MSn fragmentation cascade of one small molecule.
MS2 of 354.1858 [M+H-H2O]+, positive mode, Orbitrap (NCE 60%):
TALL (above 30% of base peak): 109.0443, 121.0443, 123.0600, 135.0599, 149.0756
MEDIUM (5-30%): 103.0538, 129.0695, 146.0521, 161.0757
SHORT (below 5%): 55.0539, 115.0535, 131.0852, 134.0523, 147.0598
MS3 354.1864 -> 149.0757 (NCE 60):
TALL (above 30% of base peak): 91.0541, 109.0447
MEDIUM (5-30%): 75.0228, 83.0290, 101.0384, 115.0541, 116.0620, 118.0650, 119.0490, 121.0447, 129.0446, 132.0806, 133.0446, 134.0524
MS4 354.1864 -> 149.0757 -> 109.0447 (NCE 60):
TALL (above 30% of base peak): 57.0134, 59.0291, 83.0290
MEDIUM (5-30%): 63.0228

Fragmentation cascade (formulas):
C22H25FNO2+ -(C12H15NO2)-> C10H10F+ -(C3H4)-> C7H6F+
Formula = C22H26FNO3
Smiles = Cc1cc(C)cc(C(O)CNC(=O)C2(c3ccc(F)cc3)CCOCC2)c1
